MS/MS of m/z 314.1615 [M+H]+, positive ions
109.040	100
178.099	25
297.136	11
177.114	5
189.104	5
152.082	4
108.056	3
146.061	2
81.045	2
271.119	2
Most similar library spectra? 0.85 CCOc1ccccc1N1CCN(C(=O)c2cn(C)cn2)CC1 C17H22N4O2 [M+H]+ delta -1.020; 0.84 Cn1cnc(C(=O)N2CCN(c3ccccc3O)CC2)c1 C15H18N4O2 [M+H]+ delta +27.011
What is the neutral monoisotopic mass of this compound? 313.1539
Proposed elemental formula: C16H19N5O2
Annotate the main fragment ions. 297.136 C16H17N4O2+; 189.104 C11H13N2O+; 178.099 C9H12N3O+; 177.114 C9H13N4+; 109.040 C5H5N2O+
In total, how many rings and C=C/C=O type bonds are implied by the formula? 10
Identify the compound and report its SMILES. Cn1cnc(C(=O)N2CCN(c3ccc(C(N)=O)cc3)CC2)c1
Instrument: Bruker timsTOF Pro 2
CE: 40 eV
Collision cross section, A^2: 164.4
